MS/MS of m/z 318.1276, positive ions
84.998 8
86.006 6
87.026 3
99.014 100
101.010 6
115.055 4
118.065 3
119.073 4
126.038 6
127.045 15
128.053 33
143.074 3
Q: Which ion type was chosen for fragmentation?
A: [M+H]+
Q: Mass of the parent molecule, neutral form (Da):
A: 317.1198
Q: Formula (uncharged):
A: C16H19N3O2S
Q: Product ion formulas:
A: 128.053 C6H10NS+, 127.045 C6H9NS+, 99.014 C4H5NS+
Q: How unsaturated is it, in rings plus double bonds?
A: 9
Q: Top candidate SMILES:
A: CCCc1ncc(C(=O)NC(Cc2ccccc2)C(N)=O)s1
Q: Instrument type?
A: Bruker timsTOF Pro 2
Q: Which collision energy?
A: 60 eV
Q: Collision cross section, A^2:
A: 181.8
